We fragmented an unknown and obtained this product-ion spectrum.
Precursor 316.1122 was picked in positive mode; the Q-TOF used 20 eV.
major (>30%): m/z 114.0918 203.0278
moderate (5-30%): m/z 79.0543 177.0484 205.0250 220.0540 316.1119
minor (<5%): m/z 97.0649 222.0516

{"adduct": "[M+H]+", "formula": "C16H17N3O2S", "groups": "alcohol, urea, benzene ring", "smiles": "O=C(Nc1cc(-c2ccccc2)ns1)NC1C=CC(CO)C1"}
